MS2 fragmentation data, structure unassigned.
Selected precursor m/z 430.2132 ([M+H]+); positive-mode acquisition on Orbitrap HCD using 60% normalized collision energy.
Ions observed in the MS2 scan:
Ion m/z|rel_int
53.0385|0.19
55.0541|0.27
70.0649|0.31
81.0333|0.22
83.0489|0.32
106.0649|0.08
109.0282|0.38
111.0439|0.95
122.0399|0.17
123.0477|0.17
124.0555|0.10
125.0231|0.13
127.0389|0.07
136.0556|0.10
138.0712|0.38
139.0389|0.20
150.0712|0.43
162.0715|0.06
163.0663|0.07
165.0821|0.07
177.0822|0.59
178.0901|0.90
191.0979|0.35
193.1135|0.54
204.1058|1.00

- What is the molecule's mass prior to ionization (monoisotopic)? 429.2064
- Going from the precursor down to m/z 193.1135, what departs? C12H15NO4
- Neutral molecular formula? C23H28FN3O4
- Best-matching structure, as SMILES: O=C(COc1coc(CN2CCN(c3ccccc3F)CC2)cc1=O)NC1CCCC1
